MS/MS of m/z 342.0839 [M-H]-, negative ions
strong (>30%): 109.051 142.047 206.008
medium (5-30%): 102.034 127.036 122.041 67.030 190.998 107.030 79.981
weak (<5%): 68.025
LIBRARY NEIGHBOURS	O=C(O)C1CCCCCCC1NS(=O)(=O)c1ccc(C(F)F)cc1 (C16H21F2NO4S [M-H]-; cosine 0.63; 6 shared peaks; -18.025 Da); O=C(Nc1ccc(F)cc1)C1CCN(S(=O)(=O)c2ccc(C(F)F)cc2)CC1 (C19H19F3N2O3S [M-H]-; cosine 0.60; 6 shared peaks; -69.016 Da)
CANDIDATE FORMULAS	C13H15F2N5O2S (-0.8 ppm), C11H9F4N9 (-1.5 ppm), C17H20Cl2FNO (+1.7 ppm), C14H16F2N3O3P (+4.2 ppm); 39 CHNOPSFCl formulas within 5 ppm
FORMULA	C13H15F2N5O2S
FRAGMENTS	127.036 C7H5F2-; 109.051 C4H5N4-; 107.030 C7H4F-; 79.981 H2NO2S-; 68.025 C2H2N3-
GROUPS	sulfonamide, benzene ring, piperazine
SMILES	C1CN(S(=O)(=O)c2cccc(C(F)F)c2)CCN1c1ncn[nH]1
INSTRUMENT	Orbitrap ID-X
COLLISION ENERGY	NCE 60%
